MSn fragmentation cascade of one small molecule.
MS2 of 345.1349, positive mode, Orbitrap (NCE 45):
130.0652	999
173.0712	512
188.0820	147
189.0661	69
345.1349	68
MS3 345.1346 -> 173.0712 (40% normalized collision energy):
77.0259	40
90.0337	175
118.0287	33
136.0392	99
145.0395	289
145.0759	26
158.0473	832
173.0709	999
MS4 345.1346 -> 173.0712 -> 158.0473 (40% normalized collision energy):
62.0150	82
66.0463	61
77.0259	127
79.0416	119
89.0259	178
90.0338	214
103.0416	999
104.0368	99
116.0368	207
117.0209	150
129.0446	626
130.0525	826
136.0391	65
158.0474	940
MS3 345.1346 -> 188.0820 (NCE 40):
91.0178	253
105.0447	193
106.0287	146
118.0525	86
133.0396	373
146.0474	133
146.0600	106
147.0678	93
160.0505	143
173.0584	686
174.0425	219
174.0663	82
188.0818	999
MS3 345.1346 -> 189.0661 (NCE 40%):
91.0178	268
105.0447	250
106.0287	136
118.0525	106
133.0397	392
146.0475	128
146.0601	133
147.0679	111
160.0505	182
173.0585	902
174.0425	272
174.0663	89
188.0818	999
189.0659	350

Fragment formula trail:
C20H17N4O2+ -(C10H7NO)-> C10H10N3O+
Adduct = [M+H]+
Formula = C20H16N4O2
Smiles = CCc1nc2cc(-c3noc(Cc4c[nH]c5ccccc45)n3)ccc2o1
Name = 2-ETHYL-5-{5-[(1H-INDOL-3-YL)METHYL]-1,2,4-OXADIAZOL-3-YL}-1,3-BENZOXAZOLE
